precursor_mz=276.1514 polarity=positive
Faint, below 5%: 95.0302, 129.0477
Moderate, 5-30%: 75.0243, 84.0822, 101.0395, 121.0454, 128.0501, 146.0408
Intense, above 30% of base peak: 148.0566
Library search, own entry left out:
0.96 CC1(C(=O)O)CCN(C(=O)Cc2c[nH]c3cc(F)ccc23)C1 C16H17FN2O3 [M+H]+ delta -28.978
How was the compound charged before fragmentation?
[M+H]+
Possible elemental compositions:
C15H18FN3O (+2.7 ppm), C15H21N3S (-5.4 ppm), C8H15F2N9 (+8.3 ppm); 13 CHNOPSFCl formulas within 10 ppm
Which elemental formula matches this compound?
C15H18FN3O
What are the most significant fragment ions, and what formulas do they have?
148.0566 C9H7FN+, 146.0408 C9H5FN+, 84.0822 C5H10N+
Degrees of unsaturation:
8
Proposed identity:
rac-1-[(2R,3R)-3-amino-2-methylpyrrolidin-1-yl]-2-(5-fluoro-1H-indol-3-yl)ethan-1-one
Give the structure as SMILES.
CC1C(N)CCN1C(=O)Cc1c[nH]c2ccc(F)cc12
Instrument:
Bruker timsTOF Pro 2
Which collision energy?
60 eV
CCS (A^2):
164.4
